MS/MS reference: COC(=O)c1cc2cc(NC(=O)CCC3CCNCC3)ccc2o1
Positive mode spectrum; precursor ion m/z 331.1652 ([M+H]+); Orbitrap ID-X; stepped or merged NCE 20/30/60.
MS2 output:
# Intense, 30-100%
140.107 [C8H14NO+], 331.165 [C18H23N2O4+]
# Moderate, 5-30%
56.049 [C3H6N+], 82.065 [C5H8N+], 93.070 [C7H9+], 95.085 [C7H11+], 96.081 [C6H10N+], 122.096 [C8H12N+], 190.050 [C10H8NO3+], 192.066 [C10H10NO3+]
# Faint, 0-5%
44.049 [C2H6N+], 55.054 [C4H7+], 67.054 [C5H7+], 79.054 [C6H7+], 80.049 [C5H6N+], 105.070 [C8H9+]
